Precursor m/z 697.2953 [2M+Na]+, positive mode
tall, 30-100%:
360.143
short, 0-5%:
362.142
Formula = C18H19N5O2
Instrument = Bruker timsTOF Pro 2
Collision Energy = 40 eV
Ccs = 252.7
